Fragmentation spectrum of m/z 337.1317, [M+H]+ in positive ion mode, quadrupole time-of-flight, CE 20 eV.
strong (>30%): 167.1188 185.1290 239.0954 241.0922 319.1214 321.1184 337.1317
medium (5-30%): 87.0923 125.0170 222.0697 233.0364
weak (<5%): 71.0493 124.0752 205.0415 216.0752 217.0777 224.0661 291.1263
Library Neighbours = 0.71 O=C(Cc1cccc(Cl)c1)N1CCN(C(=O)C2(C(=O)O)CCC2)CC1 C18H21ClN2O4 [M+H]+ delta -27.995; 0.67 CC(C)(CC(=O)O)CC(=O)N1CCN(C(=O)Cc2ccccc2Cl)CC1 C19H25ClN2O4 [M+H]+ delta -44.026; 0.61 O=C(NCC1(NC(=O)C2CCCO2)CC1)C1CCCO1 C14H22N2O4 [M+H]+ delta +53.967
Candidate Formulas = C17H21ClN2O3 (+1.1 ppm), C16H21N2O4P (+1.6 ppm), C18H24O2S2 (+7.9 ppm); 65 CHNOPSFCl formulas within 10 ppm
Formula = C17H21ClN2O3
Fragments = 319.1214 C17H20ClN2O2+, 291.1263 C16H20ClN2O+, 239.0954 C12H16ClN2O+, 222.0697 C12H13ClNO+, 185.1290 C9H17N2O2+, 167.1188 C9H15N2O+, 125.0170 C7H6Cl+, 87.0923 C4H11N2+
Diagnostic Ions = 125.0170 = chlorobenzyl
Rdbe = 8
Groups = amide; alcohol; benzene ring; piperazine; aryl chloride
Smiles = O=C(Cc1ccc(Cl)cc1)N1CCN(C(=O)C2(O)CCC2)CC1
